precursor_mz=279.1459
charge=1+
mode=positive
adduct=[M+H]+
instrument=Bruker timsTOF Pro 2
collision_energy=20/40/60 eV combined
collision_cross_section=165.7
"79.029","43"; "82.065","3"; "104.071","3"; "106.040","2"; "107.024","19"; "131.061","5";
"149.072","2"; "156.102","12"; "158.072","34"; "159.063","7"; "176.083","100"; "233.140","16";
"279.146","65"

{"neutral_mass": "278.1379", "neutral_losses": "CH2O2 (formic acid (or H2O + CO)) to 233.140", "formula": "C13H18N4O3", "smiles": "CCN(CC(=O)O)C1CC(NC(=O)c2cnccn2)C1"}
